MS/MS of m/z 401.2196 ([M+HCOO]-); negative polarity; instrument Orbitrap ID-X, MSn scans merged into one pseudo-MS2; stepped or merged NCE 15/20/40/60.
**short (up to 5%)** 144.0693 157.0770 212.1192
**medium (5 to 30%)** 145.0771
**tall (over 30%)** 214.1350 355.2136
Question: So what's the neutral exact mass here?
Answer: 356.2212
Question: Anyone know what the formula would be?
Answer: C20H28N4O2
Question: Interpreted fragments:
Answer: 355.2136 C20H27N4O2-, 214.1350 C13H16N3-, 157.0770 C10H9N2-, 145.0771 C9H9N2-, 144.0693 C9H8N2-
Question: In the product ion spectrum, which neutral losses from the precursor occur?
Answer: CH2O2 (formic acid from the adduct) to 355.2136
Question: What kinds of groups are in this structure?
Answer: amide, benzene ring, piperidine, imidazole
Question: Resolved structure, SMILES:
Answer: CCNC(=O)CCCC(=O)N1CCCC(c2nc3ccc(C)cc3[nH]2)C1
Question: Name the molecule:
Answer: N-ethyl-5-[3-(5-methyl-1H-1,3-benzodiazol-2-yl)piperidin-1-yl]-5-oxopentanamide
